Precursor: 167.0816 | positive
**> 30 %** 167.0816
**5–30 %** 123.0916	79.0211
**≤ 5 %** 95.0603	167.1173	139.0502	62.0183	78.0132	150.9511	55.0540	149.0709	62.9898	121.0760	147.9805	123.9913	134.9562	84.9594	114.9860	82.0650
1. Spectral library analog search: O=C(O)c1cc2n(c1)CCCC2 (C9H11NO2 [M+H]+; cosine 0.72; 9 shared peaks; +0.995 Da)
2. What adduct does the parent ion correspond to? [M+H]+
3. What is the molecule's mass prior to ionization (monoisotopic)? 166.0742
4. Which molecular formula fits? C8H10N2O2
5. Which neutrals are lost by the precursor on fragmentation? C2H4 (ethylene) to 139.0502, CO2 (carbon dioxide) to 123.0916
6. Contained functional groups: carboxylic acid; pyrazole
7. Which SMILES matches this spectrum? Cn1nc2c(c1C(=O)O)CCC2
8. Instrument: Orbitrap ID-X
9. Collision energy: 20% (normalized)
